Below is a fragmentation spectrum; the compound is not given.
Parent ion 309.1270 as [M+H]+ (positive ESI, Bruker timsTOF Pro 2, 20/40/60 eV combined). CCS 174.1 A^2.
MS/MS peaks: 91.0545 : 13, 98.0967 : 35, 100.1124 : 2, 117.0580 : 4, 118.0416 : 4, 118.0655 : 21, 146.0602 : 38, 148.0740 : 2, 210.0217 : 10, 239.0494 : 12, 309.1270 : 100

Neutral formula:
C15H20N2O3S
Predicted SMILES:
CC1(C)CCN(S(=O)(=O)c2ccc3c(c2)C(=O)NCC3)C1
